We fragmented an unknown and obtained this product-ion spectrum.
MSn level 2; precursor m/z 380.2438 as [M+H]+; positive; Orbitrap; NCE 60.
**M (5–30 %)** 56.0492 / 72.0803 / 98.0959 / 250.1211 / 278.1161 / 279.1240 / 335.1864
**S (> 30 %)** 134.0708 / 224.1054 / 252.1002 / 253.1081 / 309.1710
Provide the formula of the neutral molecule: C22H29N5O. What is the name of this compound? 1-[2-(4-BUTOXYPHENYL)PYRAZOLO[1,5-A]PYRAZIN-4-YL]-4-ETHYLPIPERAZINE. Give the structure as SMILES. CCCCOc1ccc(-c2cc3c(N4CCN(CC)CC4)nccn3n2)cc1.
